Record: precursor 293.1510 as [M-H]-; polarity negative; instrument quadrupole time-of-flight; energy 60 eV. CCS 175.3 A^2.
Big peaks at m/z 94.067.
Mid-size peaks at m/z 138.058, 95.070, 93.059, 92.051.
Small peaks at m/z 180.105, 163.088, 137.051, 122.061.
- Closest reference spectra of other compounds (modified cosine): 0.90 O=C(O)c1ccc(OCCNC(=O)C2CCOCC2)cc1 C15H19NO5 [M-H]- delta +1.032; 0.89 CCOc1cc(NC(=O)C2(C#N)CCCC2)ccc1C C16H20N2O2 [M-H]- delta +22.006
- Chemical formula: C15H22N2O4
- What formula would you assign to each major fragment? 180.105 C10H14NO2-; 138.058 C7H8NO2-; 122.061 C7H8NO-; 94.067 C6H8N-; 93.059 C6H7N-; 92.051 C6H6N-
- Which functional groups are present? ester; amide; morpholine
- Annotated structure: Cc1[nH]c(C(=O)N2CCOCC2)c(C)c1C(=O)OC(C)C
